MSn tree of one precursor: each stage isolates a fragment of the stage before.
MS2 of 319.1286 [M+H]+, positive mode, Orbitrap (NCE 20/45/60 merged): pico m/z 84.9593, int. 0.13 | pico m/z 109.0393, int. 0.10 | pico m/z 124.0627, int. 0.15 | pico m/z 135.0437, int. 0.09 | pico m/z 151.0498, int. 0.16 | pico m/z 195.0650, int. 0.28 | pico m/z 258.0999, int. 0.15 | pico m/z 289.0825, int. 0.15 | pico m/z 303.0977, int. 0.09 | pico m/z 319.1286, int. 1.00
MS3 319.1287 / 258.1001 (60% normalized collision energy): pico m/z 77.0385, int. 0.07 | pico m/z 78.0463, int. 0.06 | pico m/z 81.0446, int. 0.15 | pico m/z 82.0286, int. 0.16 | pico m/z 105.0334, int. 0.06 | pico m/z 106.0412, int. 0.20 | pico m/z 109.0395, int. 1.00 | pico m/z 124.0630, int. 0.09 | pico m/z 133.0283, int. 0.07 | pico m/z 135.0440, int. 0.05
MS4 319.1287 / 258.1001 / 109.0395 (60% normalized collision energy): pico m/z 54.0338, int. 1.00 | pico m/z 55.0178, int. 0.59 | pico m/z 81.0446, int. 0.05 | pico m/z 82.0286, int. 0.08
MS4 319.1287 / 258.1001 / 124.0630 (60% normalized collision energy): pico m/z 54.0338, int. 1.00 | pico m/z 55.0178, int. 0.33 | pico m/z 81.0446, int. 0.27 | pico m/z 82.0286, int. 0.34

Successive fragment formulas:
C16H19N2O5+, minus C2H5O2 gives C14H14N2O3+, minus C9H9O2 gives C5H5N2O+
C16H19N2O5+, minus C2H5O2 gives C14H14N2O3+, minus C8H6O2 gives C6H8N2O+
- Which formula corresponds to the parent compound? C16H18N2O5
- Report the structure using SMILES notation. COc1ccc(NC(=O)c2cc(OC)c(OC)c(OC)c2)cn1
